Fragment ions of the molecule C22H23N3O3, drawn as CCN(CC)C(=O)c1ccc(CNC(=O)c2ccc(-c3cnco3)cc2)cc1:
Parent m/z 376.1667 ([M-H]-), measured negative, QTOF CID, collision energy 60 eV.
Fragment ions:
115.043 <1.000>, 144.046 <0.556>, 176.108 <0.131>
Ion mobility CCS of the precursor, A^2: 206.8
